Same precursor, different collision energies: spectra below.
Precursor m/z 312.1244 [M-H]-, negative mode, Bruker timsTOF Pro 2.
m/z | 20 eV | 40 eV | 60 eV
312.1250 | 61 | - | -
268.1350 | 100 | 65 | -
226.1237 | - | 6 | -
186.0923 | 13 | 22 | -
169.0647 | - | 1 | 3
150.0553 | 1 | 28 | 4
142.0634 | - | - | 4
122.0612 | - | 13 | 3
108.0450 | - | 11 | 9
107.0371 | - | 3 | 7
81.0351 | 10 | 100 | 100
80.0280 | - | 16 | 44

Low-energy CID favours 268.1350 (C17H18NO2-), whereas high-energy CID favours 81.0351 (C5H5O-).
fragments	268.1350 C17H18NO2-, 186.0923 C12H12NO-, 150.0553 C8H8NO2-, 122.0612 C7H8NO-, 108.0450 C6H6NO-, 81.0351 C5H5O-, 80.0280 C5H4O-
formula	C18H19NO4
smiles	C1CC(c2ccccc2C(=O)O)CCN1C(=O)c1ccc(C)o1
